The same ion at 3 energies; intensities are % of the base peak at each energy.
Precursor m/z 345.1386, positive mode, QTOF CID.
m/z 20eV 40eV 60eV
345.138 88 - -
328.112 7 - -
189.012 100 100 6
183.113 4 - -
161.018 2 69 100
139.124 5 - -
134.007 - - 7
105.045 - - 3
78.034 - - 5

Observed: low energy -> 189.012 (C9H5N2OS+) base peak; high energy -> 161.018 (C8H5N2S+) base peak.
Precursor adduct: [M+H]+
Which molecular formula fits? C17H20N4O2S
Inferred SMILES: NC(=O)CCC1CCCN(C(=O)c2cnc(-c3ccccn3)s2)C1
